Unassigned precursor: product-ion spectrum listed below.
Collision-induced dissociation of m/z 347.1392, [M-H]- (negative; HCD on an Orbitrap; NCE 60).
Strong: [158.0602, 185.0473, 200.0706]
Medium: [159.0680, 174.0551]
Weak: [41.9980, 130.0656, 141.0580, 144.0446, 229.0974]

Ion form [M-H]-; neutral M computed as 347.1392 + 1.0073 = 348.1465.
33 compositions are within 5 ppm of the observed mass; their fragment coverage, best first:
C15H21N6O2P +0.3 ppm, 100%
C11H18F2N8O3 -1.5 ppm, 100%
C14H17FN8O2 +1.8 ppm, 100%
C21H20N2O3 -2.6 ppm, 100%
Coverage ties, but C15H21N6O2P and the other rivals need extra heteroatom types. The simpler C21H20N2O3 is right (-2.6 ppm; RDBE 13).
Explained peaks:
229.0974 C13H13N2O2-, loss of C8H6O
200.0706 C12H10NO2-, loss of C9H9NO
185.0473 C11H7NO2-, loss of C10H12NO
174.0551 C10H8NO2-, loss of C11H11NO
159.0680 C10H9NO-, loss of C11H10NO2
158.0602 C10H8NO-, loss of C11H11NO2
Substructures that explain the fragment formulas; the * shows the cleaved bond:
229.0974 *N1CCc2c([nH]c3ccc(C(=O)OC)cc23)C1
174.0551 *c1[nH]c2ccc(C(=O)OC)cc2c1*
In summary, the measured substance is COC(=O)c1ccc2[nH]c3c(c2c1)CCN(C(=O)Cc1ccccc1)C3, of composition C21H20N2O3.
